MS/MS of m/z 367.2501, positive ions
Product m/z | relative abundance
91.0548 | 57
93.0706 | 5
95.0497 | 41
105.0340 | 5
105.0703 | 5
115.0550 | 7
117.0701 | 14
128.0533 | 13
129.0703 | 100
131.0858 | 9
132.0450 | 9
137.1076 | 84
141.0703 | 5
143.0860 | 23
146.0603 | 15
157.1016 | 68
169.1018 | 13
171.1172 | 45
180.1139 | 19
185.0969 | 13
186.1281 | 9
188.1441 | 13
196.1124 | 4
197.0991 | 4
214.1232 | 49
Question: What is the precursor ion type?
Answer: [M+H]+
Question: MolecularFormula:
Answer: C22H30N4O
Question: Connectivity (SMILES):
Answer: c1cccc(C2CN(C(=O)NCCc3c(C)nn(C)c3C)C3CCCC23)c1
Question: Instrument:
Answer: Bruker timsTOF Pro 2
Question: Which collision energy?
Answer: 40 eV
Question: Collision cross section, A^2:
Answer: 180.7
